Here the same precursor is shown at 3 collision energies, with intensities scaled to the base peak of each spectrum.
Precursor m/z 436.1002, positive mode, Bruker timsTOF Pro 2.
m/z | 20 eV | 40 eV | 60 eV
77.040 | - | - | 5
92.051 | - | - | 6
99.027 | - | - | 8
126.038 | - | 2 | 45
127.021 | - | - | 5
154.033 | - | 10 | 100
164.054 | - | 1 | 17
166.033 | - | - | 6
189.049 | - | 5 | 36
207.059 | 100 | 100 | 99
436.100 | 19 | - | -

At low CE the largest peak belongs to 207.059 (C10H11N2OS+); by high CE, 154.033 (C7H8NOS+) is largest.
Adduct: [M+H]+
Fragments: 207.059 C10H11N2OS+, 189.049 C10H9N2S+, 154.033 C7H8NOS+, 126.038 C6H8NS+
Formula: C19H21N3O5S2
Smiles: Cc1sc2nc(C(C)OC(=O)CCNS(=O)(=O)c3ccccc3)[nH]c(=O)c2c1C
Name: 1-{5,6-dimethyl-4-oxo-3H,4H-thieno[2,3-d]pyrimidin-2-yl}ethyl 3-benzenesulfonamidopropanoate
